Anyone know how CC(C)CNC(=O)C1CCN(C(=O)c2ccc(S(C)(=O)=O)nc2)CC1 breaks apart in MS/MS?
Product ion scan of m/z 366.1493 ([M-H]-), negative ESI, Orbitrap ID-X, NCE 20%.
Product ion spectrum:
{"peak_list": {"44.998": 29.4,"78.986": [24.3, "CH3O2S-"],"199.019": 19.5,"366.151": [100.0, "C17H24N3O4S-"]}}
